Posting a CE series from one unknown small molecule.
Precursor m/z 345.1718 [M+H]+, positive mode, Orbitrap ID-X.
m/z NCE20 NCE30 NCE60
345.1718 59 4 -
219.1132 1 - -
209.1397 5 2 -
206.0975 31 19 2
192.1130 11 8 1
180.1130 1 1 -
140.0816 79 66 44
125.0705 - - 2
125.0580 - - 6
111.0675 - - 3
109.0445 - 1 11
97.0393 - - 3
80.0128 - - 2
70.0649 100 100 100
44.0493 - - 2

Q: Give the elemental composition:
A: C18H21FN4O2
Q: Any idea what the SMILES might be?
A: c1cc(CC(=O)N2CCC(Oc3ccc(N(C)C)nn3)C2)ccc1F
